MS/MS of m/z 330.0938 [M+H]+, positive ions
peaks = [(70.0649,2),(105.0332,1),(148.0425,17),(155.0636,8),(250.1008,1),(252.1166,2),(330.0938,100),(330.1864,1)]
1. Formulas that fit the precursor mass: C9H15F3N5O3P (+0.2 ppm), C13H19N3O3S2 (-0.8 ppm), C11H19ClF2N3O2P (-1.9 ppm); 33 CHNOPSFCl formulas within 5 ppm
2. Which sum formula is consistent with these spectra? C13H19N3O3S2
3. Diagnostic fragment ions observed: 70.0649 = pyrrolinium (proline/pyrrolidine immonium)
4. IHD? 6
5. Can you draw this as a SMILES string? C1CCCc2nc(NC(=O)C3CCCN3S(C)(=O)=O)sc21
6. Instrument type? Orbitrap ID-X
7. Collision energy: NCE 20
